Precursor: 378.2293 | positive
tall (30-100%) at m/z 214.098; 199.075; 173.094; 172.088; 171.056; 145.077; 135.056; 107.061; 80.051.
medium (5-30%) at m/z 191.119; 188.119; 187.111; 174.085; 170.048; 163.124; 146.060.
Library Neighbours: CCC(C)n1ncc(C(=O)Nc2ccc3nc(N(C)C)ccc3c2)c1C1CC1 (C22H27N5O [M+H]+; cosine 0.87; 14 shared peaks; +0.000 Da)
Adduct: [M+H]+
Candidate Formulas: C16H32ClF4N3 (-0.2 ppm), C22H27N5O (+1.2 ppm), C14H28F5N5O (+1.6 ppm), C10H30F2N9O2P (-2.1 ppm), C17H27F4N5 (+4.7 ppm); 32 CHNOPSFCl formulas within 10 ppm
Formula: C22H27N5O
Fragments: 214.098 C12H12N3O+, 172.088 C10H10N3+, 171.056 C10H7N2O+, 135.056 C7H7N2O+, 107.061 C6H7N2+
Smiles: CC(C)Cn1ncc(C(=O)Nc2ccc3nc(N(C)C)ccc3c2)c1C1CC1
Instrument: Bruker timsTOF Pro 2
Collision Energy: 60 eV
Ccs: 207.5
